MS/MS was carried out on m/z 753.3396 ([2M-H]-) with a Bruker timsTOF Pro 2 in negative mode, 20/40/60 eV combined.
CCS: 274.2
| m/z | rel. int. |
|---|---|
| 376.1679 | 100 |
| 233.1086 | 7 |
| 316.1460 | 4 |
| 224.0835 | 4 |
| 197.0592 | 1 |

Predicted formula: C22H23N3O3
What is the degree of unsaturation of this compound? 13
In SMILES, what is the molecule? O=C(O)C1(CNCc2cn(Cc3ccccc3)nc2-c2ccccc2)COC1
